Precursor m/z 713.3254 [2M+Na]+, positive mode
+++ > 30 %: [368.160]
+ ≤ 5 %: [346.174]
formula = C18H23N3O4
instrument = Bruker timsTOF Pro 2
collision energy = 40 eV
ccs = 268.4
